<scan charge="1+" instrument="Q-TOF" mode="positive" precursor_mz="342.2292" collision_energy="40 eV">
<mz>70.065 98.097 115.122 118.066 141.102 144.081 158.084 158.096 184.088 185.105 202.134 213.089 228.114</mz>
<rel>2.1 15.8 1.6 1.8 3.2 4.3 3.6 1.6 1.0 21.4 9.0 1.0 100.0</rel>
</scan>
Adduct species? [M+H]+. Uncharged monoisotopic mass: 341.2216. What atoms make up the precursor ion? C19H28N5O+. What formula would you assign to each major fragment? 228.114 C13H14N3O+; 202.134 C12H16N3+; 185.105 C12H13N2+; 158.084 C10H10N2+; 98.097 C6H12N+. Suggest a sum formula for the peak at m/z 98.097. C6H12N+. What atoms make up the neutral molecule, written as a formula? C19H27N5O. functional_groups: tertiary amine; urea; benzene ring; piperidine; imidazole. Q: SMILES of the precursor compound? Cc1nccn1-c1ccc(C(C)NC(=O)NC2CCN(C)CC2)cc1.
